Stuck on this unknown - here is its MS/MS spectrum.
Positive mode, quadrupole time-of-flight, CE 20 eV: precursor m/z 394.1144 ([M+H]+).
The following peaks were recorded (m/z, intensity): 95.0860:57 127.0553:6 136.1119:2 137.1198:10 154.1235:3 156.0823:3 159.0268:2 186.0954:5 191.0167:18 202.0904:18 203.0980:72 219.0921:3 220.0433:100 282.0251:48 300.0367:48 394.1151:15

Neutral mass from [M+H]+: 394.1144 - 1.0073 = 393.1071 Da.
10 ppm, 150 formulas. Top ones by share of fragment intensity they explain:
C19H23NO4S2 +0.7 ppm, 100%
C11H19N7O7S +1.2 ppm, 100%
C18H21FN3O2PS -1.2 ppm, 100%
The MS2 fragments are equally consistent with C19H23NO4S2 and with C11H19N7O7S; C19H23NO4S2 is the formula (+0.7 ppm, RDBE 9).
Major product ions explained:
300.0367 C12H14NO4S2+, loss of C7H10
282.0251 C12H12NO3S2+, loss of C7H12O
220.0433 C11H10NO2S+, loss of C8H14O2S
203.0980 C9H17NO2S+, loss of C10H7O2S
202.0904 C9H16NO2S+, loss of C10H8O2S
191.0167 C10H7O2S+, loss of C9H17NO2S
137.1198 C9H15N+, loss of C10H9O4S2
127.0553 C10H7+, loss of C9H17NO4S2
95.0860 C7H11+, loss of C12H13NO4S2
Our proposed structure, O=S(=O)(c1ccc2ccccc2c1)N1CCS(=O)(=O)C2(CCCCC2)C1, matches the formula C19H23NO4S2.
